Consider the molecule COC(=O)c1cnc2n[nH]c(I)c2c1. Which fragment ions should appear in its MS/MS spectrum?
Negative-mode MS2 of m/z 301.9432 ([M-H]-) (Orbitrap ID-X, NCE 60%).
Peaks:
64.006|38
65.014|24
65.998|266
90.022|85
115.017|63
116.025|163
126.904|227
144.019|66
147.019|37
174.030|1000
